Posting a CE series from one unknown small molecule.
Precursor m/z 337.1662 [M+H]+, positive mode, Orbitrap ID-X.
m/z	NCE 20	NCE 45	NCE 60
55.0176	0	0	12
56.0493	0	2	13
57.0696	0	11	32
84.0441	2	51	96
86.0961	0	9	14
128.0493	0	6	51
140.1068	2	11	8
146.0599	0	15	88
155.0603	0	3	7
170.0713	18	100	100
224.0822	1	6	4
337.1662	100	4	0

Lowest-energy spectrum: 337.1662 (C19H21N4O2+) on top. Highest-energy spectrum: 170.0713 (C10H8N3+) on top.
{"fragments": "170.0713 C10H8N3+; 140.1068 C8H14NO+; 128.0493 C9H6N+; 86.0961 C5H12N+; 84.0441 C4H6NO+; 57.0696 C4H9+; 56.0493 C3H6N+; 55.0176 C3H3O+", "formula": "C19H20N4O2", "smiles": "c1cccc2c(-c3noc(C4CC(=O)N(CC(C)C)C4)n3)nccc12"}
